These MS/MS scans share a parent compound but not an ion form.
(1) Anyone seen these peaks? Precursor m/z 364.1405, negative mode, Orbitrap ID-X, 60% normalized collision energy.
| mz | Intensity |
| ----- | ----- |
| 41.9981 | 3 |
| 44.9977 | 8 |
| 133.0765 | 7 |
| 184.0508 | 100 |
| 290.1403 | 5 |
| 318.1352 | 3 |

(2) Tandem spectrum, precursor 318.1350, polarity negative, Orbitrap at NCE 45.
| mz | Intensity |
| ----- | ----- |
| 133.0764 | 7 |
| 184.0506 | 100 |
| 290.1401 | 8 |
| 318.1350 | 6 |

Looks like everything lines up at 319.1423 from 364.1405 as [M+HCOO]-; 319.1423 from 318.1350 as [M-H]- neutral.
Question: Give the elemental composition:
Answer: C18H17N5O
Question: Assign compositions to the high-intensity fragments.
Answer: from the [M-H]- precursor, 290.1401 C17H16N5-; 184.0506 C10H6N3O-; 133.0764 C8H9N2-
Question: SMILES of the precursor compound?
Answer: c1cn[nH]c1-c1cccc(NC(=O)c2ncnc3c2CCCC3)c1
